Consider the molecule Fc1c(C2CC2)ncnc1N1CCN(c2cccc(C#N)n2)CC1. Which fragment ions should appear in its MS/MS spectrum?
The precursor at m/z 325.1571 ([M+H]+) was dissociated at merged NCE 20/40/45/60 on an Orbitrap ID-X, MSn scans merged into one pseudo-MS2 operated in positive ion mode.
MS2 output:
"mz","INTENSITY","Ion"
"172.0868","100",""
"325.1570","53",""
"121.0395","44",""
"103.0289","29",""
"180.0931","23",""
"146.0711","16",""
"76.0180","16",""
"157.0633","10",""
"160.0868","9",""
"156.0554","7",""
"153.0821","6",""
"130.0399","4",""
"144.0555","3",""
"148.0504","3",""
"53.0385","2","C4H5+"
"119.0603","2",""
